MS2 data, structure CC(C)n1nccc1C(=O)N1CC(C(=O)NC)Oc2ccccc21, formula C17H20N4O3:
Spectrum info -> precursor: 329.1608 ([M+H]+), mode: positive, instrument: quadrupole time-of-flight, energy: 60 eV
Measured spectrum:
- high (>30%): 95.025 [C4H3N2O+]
- mid (5-30%): 106.066 [C7H8N+],134.061 [C8H8NO+]
- low (<5%): 80.050 [C5H6N+],86.061 [C4H8NO+],108.045 [C6H6NO+]
